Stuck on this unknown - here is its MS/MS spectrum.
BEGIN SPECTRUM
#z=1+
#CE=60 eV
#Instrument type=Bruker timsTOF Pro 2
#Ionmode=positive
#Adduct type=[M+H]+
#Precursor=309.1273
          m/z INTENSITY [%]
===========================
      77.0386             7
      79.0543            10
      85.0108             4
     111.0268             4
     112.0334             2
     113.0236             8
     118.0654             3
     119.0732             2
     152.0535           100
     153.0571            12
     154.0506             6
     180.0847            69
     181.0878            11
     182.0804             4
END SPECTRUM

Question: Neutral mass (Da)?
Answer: 308.1195
Question: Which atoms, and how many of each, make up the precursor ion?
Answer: C15H21N2O3S+
Question: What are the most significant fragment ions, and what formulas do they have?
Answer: 180.0847 C10H14NS+; 154.0506 C7H8NO3+; 152.0535 C8H10NS+; 113.0236 C5H5O3+
Question: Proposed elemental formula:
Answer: C15H20N2O3S
Question: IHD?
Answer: 7
Question: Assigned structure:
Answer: O=C(O)C1CC1C(=O)NCCCc1nc2c(s1)CCCC2
